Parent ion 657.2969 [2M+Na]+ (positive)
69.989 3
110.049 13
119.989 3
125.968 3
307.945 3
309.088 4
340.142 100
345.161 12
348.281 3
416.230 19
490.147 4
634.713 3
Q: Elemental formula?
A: C17H20FN3O2
Q: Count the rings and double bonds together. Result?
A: 9
Q: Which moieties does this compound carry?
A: amide, benzene ring, imidazole, aryl fluoride
Q: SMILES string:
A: Cc1nc(C(=O)N(Cc2ccc(F)cc2)C2CCOCC2)c[nH]1
Q: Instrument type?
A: Bruker timsTOF Pro 2
Q: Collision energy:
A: 20/40/60 eV combined
Q: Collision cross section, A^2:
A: 264.1
